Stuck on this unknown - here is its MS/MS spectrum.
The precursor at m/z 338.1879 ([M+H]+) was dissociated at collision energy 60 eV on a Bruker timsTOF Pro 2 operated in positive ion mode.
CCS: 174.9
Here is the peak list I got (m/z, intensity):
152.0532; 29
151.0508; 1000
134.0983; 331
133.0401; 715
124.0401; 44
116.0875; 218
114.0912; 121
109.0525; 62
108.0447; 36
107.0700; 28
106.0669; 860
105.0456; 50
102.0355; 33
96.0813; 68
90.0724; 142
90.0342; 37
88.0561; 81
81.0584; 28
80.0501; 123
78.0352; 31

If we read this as [M+H]+, the neutral should be 338.1879 - 1.0073 = 337.1806 Da.
Got 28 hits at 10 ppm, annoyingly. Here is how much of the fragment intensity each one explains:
C17H24FN3O3 +1.3 ppm, 99%
C15H29FNO4P -3.6 ppm, 97%
C16H29ClFNO3 -4.1 ppm, 96%
C13H20FN9O +9.3 ppm, 98%
Explained-intensity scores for C17H24FN3O3 and C13H20FN9O are indistinguishable; the molecular formula is C17H24FN3O3 (+1.3 ppm, RDBE 7).
Which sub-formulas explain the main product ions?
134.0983 C6H13FNO+, loss of C11H12N2O2
133.0401 C7H5N2O+, loss of C10H20FNO2
116.0875 C6H11FN+, loss of C11H14N2O3
114.0912 C6H12NO+, loss of C11H13FN2O2
106.0669 C4H9FNO+, loss of C13H16N2O2
90.0724 C4H9FN+, loss of C13H16N2O3
88.0561 C4H7FN+, loss of C13H18N2O3
Cleaved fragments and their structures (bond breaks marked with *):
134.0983 *N1CCCOC(CF)C1
133.0401 *C(=O)NCc1ccnc(*)c1
114.0912 *CC1CN(*)CCCO1
All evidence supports C17H24FN3O3 with the connectivity O=C(NCc1ccnc(OC2CCC2)c1)N1CCCOC(CF)C1.
